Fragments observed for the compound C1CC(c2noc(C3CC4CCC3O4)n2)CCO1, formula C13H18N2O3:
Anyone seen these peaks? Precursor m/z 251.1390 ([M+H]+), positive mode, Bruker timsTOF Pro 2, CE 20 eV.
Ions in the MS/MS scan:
79.0554 12 C6H7+
81.0348 6 C5H5O+
83.0502 3 C5H7O+
97.0654 12 C6H9O+
109.0768 8 C6H9N2+
110.0607 15
125.0605 9
127.0873 100 C6H11N2O+
153.0667 6 C7H9N2O2+
251.1398 31 C13H19N2O3+
